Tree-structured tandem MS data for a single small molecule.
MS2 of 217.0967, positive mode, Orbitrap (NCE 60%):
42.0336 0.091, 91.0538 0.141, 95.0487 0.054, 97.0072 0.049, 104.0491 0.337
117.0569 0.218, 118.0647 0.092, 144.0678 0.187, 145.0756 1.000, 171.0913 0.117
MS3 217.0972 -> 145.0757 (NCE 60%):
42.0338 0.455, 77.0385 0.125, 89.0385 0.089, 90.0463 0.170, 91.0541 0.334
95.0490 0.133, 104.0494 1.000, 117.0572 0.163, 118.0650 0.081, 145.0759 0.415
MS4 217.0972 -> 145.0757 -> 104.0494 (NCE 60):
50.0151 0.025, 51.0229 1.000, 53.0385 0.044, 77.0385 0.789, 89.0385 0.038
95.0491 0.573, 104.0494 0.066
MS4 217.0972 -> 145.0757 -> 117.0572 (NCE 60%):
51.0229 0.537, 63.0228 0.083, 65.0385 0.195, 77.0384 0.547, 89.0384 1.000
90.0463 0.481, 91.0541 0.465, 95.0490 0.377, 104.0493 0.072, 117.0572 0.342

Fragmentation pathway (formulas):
C12H13N2O2+ -(C3H4O2)-> C9H9N2+ -(C2H3N)-> C7H6N+
C12H13N2O2+ -(C3H4O2)-> C9H9N2+ -(CH2N)-> C8H7N+
{"adduct": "[M+H]+", "formula": "C12H12N2O2", "smiles": "CC(C(=O)O)n1ccnc1-c1ccccc1"}
